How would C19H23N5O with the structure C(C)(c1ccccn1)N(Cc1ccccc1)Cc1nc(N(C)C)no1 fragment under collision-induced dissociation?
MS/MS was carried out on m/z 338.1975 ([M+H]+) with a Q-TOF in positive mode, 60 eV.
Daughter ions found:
M/Z  I(rel)  ion
78.035  250  C5H4N+
91.055  945  C7H7+
106.066  999  C7H8N+
Ion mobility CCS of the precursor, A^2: 178.7
